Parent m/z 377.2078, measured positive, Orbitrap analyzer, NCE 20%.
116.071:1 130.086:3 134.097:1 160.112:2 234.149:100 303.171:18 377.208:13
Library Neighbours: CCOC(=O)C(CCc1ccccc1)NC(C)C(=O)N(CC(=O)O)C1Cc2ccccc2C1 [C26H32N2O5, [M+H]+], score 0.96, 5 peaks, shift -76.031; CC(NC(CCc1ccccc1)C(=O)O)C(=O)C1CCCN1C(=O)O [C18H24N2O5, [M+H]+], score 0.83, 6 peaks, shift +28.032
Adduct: [M+H]+
Formula: C20H28N2O5
Class: Carboxylic acids and derivatives / Amino acids, peptides, and analogues
Name: enalapril
Smiles: C(C)OC(=O)C(CCc1ccccc1)NC(C)C(=O)N1CCCC1C(=O)O
